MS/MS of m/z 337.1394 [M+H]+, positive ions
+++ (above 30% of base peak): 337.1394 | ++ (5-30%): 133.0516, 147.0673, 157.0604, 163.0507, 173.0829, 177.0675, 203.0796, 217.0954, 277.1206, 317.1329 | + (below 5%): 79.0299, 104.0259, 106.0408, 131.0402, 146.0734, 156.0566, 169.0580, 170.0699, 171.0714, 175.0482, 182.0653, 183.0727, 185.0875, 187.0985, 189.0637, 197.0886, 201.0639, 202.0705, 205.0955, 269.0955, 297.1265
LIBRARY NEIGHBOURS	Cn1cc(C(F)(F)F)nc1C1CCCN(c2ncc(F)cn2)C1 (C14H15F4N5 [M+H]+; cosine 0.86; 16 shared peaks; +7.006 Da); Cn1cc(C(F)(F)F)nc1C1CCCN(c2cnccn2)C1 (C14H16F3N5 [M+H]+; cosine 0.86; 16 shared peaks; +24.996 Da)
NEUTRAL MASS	336.1310
CANDIDATE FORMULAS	C15H26FO3PS (-0.9 ppm), C15H15F3N6 (+3.3 ppm), C15H21N4O3P (-8.9 ppm); 63 CHNOPSFCl formulas within 10 ppm
FORMULA	C15H15F3N6
PRECURSOR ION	C15H16F3N6+
FRAGMENTS	317.1329 C15H15F2N6+, 277.1206 C15H13N6+, 217.0954 C10H12F3N2+, 203.0796 C9H10F3N2+, 183.0727 C9H9F2N2+, 173.0829 C9H9N4+, 147.0673 C7H7N4+, 133.0516 C6H5N4+
NEUTRAL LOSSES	FH (hydrogen fluoride) to 317.1329
RDBE	10
GROUPS	nitrile, piperidine, imidazole, trifluoromethyl
SMILES	Cn1cc(C(F)(F)F)nc1C1CCCN(c2nccnc2C#N)C1
NAME	3-{3-[1-methyl-4-(trifluoromethyl)-1H-imidazol-2-yl]piperidin-1-yl}pyrazine-2-carbonitrile
INSTRUMENT	Bruker timsTOF Pro 2
COLLISION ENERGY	stepped 20/40/60 eV
CCS	169.5
